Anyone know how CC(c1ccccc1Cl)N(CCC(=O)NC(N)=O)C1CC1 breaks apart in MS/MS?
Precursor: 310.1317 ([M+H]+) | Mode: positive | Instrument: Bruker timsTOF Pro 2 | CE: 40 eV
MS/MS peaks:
• m/z: 70.066 | I: 3 "C4H8N+"
• m/z: 77.040 | I: 5 "C6H5+"
• m/z: 103.055 | I: 53 "C8H7+"
• m/z: 139.032 | I: 100 "C8H8Cl+"
• m/z: 155.083 | I: 4 "C7H11N2O2+"
